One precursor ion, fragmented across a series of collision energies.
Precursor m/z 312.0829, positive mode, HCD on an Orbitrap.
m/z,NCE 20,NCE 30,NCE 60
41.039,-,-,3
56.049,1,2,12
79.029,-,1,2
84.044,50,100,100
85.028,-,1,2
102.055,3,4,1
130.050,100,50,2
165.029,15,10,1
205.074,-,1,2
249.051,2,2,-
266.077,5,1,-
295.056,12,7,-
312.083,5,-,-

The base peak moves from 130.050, C5H8NO3+, at the lowest energy to 84.044, C4H6NO+, at the highest.
adduct: [M+H]+
fragments: 295.056 C12H11N2O7+, 165.029 C7H5N2O3+, 130.050 C5H8NO3+, 84.044 C4H6NO+, 56.049 C3H6N+
formula: C12H13N3O7
smiles: NC(CCC(=O)Nc1ccc([N+](=O)[O-])c(C(=O)O)c1)C(=O)O
